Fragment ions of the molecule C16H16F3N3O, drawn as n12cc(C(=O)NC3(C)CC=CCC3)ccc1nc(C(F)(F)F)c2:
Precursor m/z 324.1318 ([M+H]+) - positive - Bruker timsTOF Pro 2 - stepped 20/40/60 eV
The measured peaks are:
165.0266 18
167.0423 16
185.0331 15 C8H4F3N2+
193.0218 4 C9H3F2N2O+
210.0483 61 C9H6F2N3O+
230.0547 66 C9H7F3N3O+
324.1337 100 C16H17F3N3O+
